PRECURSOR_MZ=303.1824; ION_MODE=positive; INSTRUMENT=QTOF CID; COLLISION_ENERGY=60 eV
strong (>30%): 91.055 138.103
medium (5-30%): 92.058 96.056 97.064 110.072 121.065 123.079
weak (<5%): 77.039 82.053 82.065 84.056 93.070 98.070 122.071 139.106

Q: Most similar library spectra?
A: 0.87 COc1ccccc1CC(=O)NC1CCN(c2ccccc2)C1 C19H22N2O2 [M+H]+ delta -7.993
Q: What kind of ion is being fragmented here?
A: [M+H]+
Q: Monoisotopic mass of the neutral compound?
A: 302.1743
Q: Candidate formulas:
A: C9H22N10S (+0.5 ppm), C14H27N2O3P (-2.7 ppm), C16H22N4O2 (+2.8 ppm), C15H26O6 (+7.2 ppm); 17 CHNOPSFCl formulas within 10 ppm
Q: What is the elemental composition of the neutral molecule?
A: C16H22N4O2
Q: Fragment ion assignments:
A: 138.103 C7H12N3+, 96.056 C4H6N3+, 91.055 C7H7+
Q: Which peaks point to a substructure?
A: 91.055 = benzyl/tropylium
Q: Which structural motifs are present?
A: amide, methoxy, benzene ring
Q: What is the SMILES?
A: COc1ccccc1CC(=O)NC(c1nnc(C)[nH]1)C(C)C
Q: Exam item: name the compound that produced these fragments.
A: 2-(2-methoxyphenyl)-N-[2-methyl-1-(5-methyl-4H-1,2,4-triazol-3-yl)propyl]acetamide
